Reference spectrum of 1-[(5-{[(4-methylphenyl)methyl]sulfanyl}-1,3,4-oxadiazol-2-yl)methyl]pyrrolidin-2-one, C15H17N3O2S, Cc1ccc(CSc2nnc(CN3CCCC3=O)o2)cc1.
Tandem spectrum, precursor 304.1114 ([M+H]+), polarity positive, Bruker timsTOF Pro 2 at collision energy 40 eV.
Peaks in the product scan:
- LARGE: 105.070
- MEDIUM: 77.039 79.055 103.055
Collision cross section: 173.5
